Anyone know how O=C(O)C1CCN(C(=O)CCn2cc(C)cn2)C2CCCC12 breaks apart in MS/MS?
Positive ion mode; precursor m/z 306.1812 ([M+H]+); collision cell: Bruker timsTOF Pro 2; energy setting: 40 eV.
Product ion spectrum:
MZ  RelativeIntensity %  label
152.108  100  C9H14NO+
83.061  72  C4H7N2+
170.118  61  C9H16NO2+
137.072  39  C7H9N2O+
224.129  37  C12H18NO3+
124.113  11  C8H14N+
107.086  11  C8H11+
206.119  9  C12H16NO2+
